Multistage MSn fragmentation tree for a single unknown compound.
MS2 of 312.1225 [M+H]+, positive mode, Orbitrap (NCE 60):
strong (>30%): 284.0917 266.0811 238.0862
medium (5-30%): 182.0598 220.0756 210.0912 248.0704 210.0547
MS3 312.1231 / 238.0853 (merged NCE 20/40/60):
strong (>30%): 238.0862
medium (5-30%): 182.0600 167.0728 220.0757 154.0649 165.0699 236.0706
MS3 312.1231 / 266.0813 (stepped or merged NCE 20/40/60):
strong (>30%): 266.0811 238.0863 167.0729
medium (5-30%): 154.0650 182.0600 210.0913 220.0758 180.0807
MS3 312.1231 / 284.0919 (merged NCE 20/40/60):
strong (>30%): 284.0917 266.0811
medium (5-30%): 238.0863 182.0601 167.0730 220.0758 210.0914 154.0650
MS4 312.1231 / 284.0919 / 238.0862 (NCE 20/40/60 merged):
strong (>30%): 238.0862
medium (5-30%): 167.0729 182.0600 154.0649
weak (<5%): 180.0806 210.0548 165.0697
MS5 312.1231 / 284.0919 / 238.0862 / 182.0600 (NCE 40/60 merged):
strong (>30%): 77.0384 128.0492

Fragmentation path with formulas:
C18H18NO4+, minus C3H6O2 gives C15H12NO2+
C18H18NO4+, minus C2H6O gives C16H12NO3+
C18H18NO4+, minus C2H4 gives C16H14NO4+, minus CH2O2 gives C15H12NO2+, minus C3H4O gives C12H8NO+
Which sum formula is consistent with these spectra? C18H17NO4. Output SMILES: CCOC(=O)c1cc2c(n(-c3ccccc3)c1=O)CCCC2=O.
